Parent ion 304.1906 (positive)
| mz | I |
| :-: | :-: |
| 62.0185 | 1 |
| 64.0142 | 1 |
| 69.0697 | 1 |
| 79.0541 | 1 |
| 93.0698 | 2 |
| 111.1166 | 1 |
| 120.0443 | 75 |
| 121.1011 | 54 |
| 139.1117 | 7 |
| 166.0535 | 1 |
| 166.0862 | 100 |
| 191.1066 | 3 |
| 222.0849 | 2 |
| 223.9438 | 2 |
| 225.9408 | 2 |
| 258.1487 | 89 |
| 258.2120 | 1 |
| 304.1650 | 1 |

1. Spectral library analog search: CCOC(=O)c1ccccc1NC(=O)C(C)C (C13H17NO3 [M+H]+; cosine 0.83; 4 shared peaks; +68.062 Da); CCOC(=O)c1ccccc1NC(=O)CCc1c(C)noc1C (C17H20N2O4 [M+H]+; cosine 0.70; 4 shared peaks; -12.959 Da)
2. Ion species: [M+H]+
3. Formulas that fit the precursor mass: C18H25NO3 (-0.4 ppm), C12H26N5O2P (+3.0 ppm), C13H25F4NO2 (+3.9 ppm); 9 CHNOPSFCl formulas within 5 ppm
4. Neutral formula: C18H25NO3
5. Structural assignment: C(CC1CCCCC1)C(=O)Nc1ccccc1C(=O)OCC
6. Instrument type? Orbitrap ID-X
7. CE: 20% (normalized)
